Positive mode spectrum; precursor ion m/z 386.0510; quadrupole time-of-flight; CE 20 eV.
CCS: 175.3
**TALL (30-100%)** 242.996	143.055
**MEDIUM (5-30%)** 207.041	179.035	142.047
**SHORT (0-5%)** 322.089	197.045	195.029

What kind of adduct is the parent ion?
[M+H]+
Predicted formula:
C16H13F2NO6S
Propose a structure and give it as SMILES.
CN(c1ccc(F)c(F)c1)S(=O)(=O)c1cc2c(c(C(=O)O)c1)OCCO2
